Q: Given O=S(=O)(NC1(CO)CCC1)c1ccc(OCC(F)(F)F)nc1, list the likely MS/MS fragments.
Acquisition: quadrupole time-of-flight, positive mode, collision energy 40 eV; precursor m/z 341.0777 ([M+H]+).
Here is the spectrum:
over 30%: m/z 257.0210 / 237.0148
5 to 30%: m/z 157.0072 / 174.0099 / 177.0400
up to 5%: m/z 176.0321 / 78.0336 / 157.0344 / 153.0467 / 93.0213
